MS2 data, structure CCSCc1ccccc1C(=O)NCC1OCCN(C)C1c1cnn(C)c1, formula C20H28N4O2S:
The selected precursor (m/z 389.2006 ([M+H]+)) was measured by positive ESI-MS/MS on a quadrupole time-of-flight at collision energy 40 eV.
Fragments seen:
strong (>30%): 151.022 [C8H7OS+] 179.053 [C10H11OS+]
medium (5-30%): 95.061 [C5H7N2+] 109.076 [C6H9N2+] 112.076 [C6H10NO+] 123.092 [C7H11N2+] 125.072 [C6H9N2O+] 137.071 [C7H9N2O+] 153.019 182.130 [C9H16N3O+] 194.129 [C10H16N3O+]
weak (<5%): 91.054 [C7H7+] 135.092 [C8H11N2+] 148.086 [C8H10N3+] 149.094 151.111 163.087 [C9H11N2O+] 165.103 [C9H13N2O+] 176.119 [C10H14N3+] 181.050
Collision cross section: 191.7
